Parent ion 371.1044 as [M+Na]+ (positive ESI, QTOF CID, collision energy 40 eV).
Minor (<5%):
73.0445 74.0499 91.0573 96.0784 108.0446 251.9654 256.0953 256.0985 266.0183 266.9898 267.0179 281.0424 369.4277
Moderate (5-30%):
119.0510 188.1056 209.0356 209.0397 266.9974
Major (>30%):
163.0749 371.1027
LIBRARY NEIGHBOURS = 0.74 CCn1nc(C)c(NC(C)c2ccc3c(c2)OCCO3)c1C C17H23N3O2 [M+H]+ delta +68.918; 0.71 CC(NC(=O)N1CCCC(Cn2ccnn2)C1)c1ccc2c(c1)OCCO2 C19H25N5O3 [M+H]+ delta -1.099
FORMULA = C17H20N2O4S
FRAGMENTS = 256.0953 C13H15NNaO3+; 209.0356 C7H10N2NaO2S+; 188.1056 C10H15NNaO+; 163.0749 C10H11O2+; 96.0784 C4H11NNa+
SMILES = O=C(CCn1c(C)csc1=O)NC(C)c1ccc2c(c1)OCCO2
